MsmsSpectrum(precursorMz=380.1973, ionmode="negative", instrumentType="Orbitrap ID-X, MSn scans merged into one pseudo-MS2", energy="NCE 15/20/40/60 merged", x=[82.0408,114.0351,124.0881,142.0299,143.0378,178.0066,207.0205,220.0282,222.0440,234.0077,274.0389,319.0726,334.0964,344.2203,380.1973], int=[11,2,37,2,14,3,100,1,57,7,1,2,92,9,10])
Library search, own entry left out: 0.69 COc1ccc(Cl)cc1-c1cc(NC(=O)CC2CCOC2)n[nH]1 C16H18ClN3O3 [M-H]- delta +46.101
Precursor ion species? [M+Cl]-
What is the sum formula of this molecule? C17H27N7O
Note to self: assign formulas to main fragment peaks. 344.2203 C17H26N7O-; 124.0881 C6H10N3-; 82.0408 C3H4N3-
Which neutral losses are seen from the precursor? ClH (hydrogen chloride) to 344.2203
Write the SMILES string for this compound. CCCn1nccc1NC(=O)NC1CCCN(c2cc(C)nn2C)C1
